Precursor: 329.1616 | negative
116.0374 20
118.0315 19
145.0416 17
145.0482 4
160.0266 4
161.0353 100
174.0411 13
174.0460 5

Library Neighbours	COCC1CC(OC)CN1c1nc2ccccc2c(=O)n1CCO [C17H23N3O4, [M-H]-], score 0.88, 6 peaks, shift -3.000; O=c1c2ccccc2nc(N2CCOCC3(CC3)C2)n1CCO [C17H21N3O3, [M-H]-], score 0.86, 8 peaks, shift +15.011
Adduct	[M-H]-
Candidate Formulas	C17H22N4O3 (-1.0 ppm), C9H23FN6O6 (+7.8 ppm), C15H29F3S2 (+7.9 ppm); 41 CHNOPSFCl formulas within 10 ppm
Formula	C17H22N4O3
Fragments	145.0416 C8H5N2O-
Smiles	CN(C)C(=O)C1CCN(c2nc3ccccc3c(=O)n2CCO)C1
Instrument	Bruker timsTOF Pro 2
Collision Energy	60 eV
Ccs	177.0
